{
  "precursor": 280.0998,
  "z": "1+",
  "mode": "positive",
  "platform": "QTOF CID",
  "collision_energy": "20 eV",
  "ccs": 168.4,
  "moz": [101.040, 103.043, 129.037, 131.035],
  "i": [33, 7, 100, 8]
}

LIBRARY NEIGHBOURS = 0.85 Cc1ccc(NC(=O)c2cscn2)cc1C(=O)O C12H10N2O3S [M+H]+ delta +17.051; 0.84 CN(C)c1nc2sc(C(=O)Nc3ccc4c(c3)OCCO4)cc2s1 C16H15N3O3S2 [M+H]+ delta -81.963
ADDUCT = [M+H]+
NEUTRAL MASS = 279.0929
CANDIDATE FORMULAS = C12H19F2NS2 (-0.6 ppm), C14H17NO3S (-1.4 ppm), C6H16ClF2N5O3 (+5.6 ppm), C12H16F3NOS (+7.4 ppm); 23 CHNOPSFCl formulas within 10 ppm
FORMULA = C14H17NO3S
FRAGMENTS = 131.035 C8H5NO+, 129.037 C6H9OS+, 103.043 C7H5N+, 101.040 C5H9S+
RDBE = 7
GROUPS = carboxylic acid; amide; thioether; benzene ring
SMILES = O=C(O)c1ccc(CNC(=O)C2CCSCC2)cc1
NAME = 4-{[(thian-4-yl)formamido]methyl}benzoic acid
